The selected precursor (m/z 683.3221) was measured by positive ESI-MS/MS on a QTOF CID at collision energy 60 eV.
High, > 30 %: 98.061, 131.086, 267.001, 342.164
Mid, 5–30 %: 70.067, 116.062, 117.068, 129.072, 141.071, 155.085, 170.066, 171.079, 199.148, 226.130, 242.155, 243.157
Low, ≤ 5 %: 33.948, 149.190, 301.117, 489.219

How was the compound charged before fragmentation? [2M+H]+. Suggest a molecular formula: C19H23N3OS. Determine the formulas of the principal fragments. 342.164 C19H24N3OS+, 242.155 C16H20NO+, 131.086 C10H11+, 98.061 C5H8NO+, 70.067 C4H8N+. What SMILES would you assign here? Cc1nnsc1C(=O)N1CCCC1CC1CCCc2ccccc21. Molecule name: 4-methyl-5-{2-[(1,2,3,4-tetrahydronaphthalen-1-yl)methyl]pyrrolidine-1-carbonyl}-1,2,3-thiadiazole.
